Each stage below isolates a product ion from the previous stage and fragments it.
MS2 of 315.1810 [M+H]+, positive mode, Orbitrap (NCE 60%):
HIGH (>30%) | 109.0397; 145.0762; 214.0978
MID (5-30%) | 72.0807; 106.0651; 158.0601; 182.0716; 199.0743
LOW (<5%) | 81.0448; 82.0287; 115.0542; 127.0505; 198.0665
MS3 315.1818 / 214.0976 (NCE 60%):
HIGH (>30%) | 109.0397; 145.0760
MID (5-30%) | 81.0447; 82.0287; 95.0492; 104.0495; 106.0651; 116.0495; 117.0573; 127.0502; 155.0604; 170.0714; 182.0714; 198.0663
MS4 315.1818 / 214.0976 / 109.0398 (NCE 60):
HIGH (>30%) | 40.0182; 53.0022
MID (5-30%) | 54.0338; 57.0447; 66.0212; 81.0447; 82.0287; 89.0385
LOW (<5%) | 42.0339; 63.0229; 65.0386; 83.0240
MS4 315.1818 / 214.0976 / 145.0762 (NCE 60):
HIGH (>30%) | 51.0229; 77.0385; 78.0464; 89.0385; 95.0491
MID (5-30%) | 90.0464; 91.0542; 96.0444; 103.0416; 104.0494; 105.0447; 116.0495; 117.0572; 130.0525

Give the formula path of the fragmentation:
C17H23N4O2+, minus C5H11NO gives C12H12N3O+, minus C7H7N gives C5H5N2O+
C17H23N4O2+, minus C5H11NO gives C12H12N3O+, minus C3H3NO gives C9H9N2+
Formula: C17H22N4O2. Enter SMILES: COc1ccnc(Nc2ccc(CN(C(C)=O)C(C)C)cc2)n1.
